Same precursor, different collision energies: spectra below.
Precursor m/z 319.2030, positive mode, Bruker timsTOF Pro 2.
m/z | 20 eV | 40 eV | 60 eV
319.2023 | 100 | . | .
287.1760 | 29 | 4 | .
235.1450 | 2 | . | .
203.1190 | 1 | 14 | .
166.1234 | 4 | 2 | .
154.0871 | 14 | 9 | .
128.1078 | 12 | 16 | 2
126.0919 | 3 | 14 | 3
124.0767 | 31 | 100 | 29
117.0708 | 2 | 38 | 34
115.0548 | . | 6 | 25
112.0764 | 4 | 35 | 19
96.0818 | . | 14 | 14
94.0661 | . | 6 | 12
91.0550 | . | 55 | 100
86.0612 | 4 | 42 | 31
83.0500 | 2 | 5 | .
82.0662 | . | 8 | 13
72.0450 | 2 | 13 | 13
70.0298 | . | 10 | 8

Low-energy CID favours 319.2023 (C18H27N2O3+), whereas high-energy CID favours 91.0550 (C7H7+).
- What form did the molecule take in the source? [M+H]+
- Note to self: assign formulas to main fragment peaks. 287.1760 C17H23N2O2+; 203.1190 C12H15N2O+; 154.0871 C8H12NO2+; 128.1078 C7H14NO+; 126.0919 C7H12NO+; 124.0767 C7H10NO+; 117.0708 C9H9+; 115.0548 C9H7+
- State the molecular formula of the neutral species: C18H26N2O3
- Propose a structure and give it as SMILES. COCC(Cc1ccccc1)NC(=O)N1CCOCC1C1CC1
- Identified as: 3-cyclopropyl-N-(1-methoxy-3-phenylpropan-2-yl)morpholine-4-carboxamide
